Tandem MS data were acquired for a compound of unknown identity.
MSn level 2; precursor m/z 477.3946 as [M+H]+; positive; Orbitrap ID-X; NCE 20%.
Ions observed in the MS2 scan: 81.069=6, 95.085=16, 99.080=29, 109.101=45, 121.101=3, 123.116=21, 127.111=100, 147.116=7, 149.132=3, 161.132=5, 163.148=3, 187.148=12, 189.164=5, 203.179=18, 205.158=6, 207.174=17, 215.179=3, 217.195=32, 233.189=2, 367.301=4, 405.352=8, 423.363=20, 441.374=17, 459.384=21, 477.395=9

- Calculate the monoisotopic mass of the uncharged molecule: 476.3866
- Molecular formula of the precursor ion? C30H53O4+
- Which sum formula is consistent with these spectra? C30H52O4
- Hydrogen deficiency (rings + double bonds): 5
- Structural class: Lipids and lipid-like molecules > Prenol lipids > Terpene glycosides
- Substructure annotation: alcohol, steroid-type tetracycle
- Give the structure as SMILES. CC1(C)CCCC(C)(C2CCC3(C)C2C(O)CC2C4(C)CCC(O)C(C)(C)C4C(O)CC23C)O1
- Substance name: Panaxatriol
- Which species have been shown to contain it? Panax ginseng
